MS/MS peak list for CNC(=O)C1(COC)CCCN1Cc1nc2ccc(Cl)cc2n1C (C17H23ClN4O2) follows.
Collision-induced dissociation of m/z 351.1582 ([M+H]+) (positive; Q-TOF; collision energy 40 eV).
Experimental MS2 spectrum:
82.0651	7	C5H8N+
110.0605	3	C6H8NO+
114.0918	100	C6H12NO+
126.0921	2	C7H12NO+
153.1031	13	C8H13N2O+
179.0377	75	C9H8ClN2+
185.1288	7	C9H17N2O2+
260.0951	3	C14H15ClN3+
CCS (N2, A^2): 183.7
